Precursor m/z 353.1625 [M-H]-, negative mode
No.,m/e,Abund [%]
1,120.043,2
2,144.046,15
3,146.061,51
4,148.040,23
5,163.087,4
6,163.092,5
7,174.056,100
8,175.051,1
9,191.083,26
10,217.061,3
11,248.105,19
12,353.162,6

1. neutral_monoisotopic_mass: 354.1692
2. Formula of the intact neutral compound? C19H22N4O3
3. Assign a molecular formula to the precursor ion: C19H21N4O3-
4. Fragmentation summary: 191.083 C10H11N2O2-, 174.056 C10H8NO2-, 146.061 C9H8NO-
5. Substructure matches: lactam, urea, benzene ring, pyridine
6. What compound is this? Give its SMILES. c1cc(C(C)NC(=O)N(C)Cc2ccc(C)cn2)cc2c1OCC(=O)N2
7. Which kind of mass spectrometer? Bruker timsTOF Pro 2
8. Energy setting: 40 eV
9. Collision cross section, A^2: 181.7
